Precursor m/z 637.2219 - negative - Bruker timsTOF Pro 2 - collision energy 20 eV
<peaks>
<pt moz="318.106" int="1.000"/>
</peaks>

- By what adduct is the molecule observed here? [2M-H]-
- Write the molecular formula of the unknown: C13H16F3N3O3
- Formula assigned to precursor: C26H31F6N6O6-
